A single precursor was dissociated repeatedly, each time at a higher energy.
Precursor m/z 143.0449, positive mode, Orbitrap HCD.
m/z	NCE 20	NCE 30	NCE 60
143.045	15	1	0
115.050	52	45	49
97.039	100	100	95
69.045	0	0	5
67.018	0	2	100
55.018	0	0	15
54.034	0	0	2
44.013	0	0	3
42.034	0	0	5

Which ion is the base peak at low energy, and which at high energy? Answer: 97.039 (C4H5N2O+) and 67.018 (C4H3O+), respectively.
Adduct: [M+H]+
Fragments: 115.050 C4H7N2O2+; 97.039 C4H5N2O+; 67.018 C4H3O+
Formula: C5H6N2O3
Smiles: O=C(O)CC1=NNC(=O)C1
